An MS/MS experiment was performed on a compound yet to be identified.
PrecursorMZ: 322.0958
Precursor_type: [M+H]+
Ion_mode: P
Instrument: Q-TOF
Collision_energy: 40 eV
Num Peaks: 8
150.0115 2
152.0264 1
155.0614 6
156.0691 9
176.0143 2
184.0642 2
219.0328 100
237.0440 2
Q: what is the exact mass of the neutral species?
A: 321.0880
Q: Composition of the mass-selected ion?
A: C15H17ClN3O3+
Q: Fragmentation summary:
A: 219.0328 C11H8ClN2O+
Q: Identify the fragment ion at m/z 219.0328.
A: C11H8ClN2O+
Q: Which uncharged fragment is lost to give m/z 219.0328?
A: C4H9NO2
Q: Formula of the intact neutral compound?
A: C15H16ClN3O3
Q: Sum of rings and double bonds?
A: 9
Q: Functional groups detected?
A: carboxylic acid; amide; benzene ring; pyrazole; aryl chloride
Q: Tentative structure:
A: CCC(NC(=O)c1cc(C)n(-c2ccccc2Cl)n1)C(=O)O
